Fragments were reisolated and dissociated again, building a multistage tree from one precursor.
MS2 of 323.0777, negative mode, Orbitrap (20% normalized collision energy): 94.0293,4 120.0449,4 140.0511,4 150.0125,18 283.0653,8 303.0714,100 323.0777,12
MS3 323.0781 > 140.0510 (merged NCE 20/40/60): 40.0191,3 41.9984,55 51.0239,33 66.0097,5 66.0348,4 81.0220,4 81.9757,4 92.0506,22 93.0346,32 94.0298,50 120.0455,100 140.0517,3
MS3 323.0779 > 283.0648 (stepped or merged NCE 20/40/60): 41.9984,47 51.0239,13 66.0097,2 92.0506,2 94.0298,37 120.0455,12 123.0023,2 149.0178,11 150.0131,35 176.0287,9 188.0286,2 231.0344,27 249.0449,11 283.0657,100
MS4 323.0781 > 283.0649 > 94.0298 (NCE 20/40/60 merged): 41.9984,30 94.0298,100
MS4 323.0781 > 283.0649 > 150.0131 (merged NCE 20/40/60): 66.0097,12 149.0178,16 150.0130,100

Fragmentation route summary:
C14H13F2N4OS- -(F2H2)-> C14H11N4OS- -(C9H7N3S)-> C5H4NO-
C14H13F2N4OS- -(F2H2)-> C14H11N4OS- -(C8H7NO)-> C6H4N3S-
ADDUCT: [M-H]-
FORMULA: C14H14F2N4OS
SMILES: O=C(NC1CN(c2ncnc3ccsc23)C1)C1CC(F)(F)C1
